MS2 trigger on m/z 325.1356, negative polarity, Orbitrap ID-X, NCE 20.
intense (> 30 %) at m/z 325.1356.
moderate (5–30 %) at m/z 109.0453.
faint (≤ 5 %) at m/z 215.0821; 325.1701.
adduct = [M-H]-
formula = C19H19FN2O2
fragments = 215.0821 C12H11N2O2-; 109.0453 C7H6F-
smiles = Cc1ccc(NC(=O)Cc2ccc(F)cc2)cc1N1CCCC1=O
